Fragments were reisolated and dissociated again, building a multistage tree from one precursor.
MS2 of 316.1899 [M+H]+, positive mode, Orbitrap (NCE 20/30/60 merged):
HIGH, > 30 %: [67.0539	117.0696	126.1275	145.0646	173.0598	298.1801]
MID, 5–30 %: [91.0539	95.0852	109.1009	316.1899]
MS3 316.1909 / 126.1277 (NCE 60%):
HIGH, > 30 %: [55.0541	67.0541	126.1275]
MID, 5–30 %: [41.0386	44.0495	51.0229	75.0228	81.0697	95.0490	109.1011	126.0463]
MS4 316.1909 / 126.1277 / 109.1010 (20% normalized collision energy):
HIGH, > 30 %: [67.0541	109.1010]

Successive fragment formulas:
C19H26NO3+, minus C11H10O3 gives C8H16N+, minus H3N gives C8H13+
formula: C19H25NO3
class: Phenylpropanoids and polyketides / Phenylpropanoic acids
name: Mitiglinide
smiles: O=C(O)C(CC(=O)N1CC2CCCCC2C1)Cc1ccccc1
